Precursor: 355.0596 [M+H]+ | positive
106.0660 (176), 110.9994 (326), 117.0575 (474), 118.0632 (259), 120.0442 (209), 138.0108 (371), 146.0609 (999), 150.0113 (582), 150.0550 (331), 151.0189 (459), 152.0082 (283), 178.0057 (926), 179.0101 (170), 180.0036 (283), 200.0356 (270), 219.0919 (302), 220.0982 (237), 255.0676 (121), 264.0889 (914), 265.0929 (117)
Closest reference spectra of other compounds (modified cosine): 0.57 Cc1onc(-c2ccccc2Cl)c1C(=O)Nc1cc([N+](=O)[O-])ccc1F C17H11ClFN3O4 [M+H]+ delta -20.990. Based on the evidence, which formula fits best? C17H11ClN4O3. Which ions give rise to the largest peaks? 150.0550 C8H8NO2+; 120.0442 C7H6NO+; 118.0632 C8H8N+; 117.0575 C8H7N+; 110.9994 C6H4Cl+. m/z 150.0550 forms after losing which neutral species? C9H4ClN3O. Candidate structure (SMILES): c1c(C(=O)Nc2ccc3c(c2)C(=O)OC3)nnn1-c1cccc(Cl)c1. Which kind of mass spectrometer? Bruker timsTOF Pro 2. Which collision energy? 40 eV. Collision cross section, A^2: 182.0.
